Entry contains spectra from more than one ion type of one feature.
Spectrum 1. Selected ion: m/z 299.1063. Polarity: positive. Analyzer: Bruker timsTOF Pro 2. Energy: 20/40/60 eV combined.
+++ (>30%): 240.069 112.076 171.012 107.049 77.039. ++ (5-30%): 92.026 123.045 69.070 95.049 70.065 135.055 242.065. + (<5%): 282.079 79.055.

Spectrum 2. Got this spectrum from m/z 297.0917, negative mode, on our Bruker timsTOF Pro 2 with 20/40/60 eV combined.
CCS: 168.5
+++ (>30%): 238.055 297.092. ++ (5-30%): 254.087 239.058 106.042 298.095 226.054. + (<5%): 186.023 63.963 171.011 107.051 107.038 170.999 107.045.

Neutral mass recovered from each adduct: 298.0990 from 299.1063 as [M+H]+, 298.0990 from 297.0917 as [M-H]-.
Give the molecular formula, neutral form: C13H18N2O4S
For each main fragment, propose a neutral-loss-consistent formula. from the [M+H]+ precursor, 240.069 C11H14NO3S+, 171.012 C7H7O3S+, 112.076 C6H10NO+, 107.049 C7H7O+, 77.039 C6H5+
Canonical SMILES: COc1ccc(S(=O)(=O)NC2(CC(N)=O)CCC2)cc1
